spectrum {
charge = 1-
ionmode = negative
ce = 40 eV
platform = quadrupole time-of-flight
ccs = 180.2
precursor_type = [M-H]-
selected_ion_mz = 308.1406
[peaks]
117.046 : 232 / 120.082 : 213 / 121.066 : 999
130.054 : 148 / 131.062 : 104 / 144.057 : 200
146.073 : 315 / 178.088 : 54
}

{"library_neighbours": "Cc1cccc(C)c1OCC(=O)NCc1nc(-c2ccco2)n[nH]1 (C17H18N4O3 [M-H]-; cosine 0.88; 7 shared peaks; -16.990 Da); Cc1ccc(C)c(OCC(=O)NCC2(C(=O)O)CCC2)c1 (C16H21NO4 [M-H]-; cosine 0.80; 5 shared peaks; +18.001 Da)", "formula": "C18H19N3O2", "groups": "amide; benzene ring; imidazole", "smiles": "Cc1cccc(C)c1OCC(=O)NCc1nc2ccccc2[nH]1"}
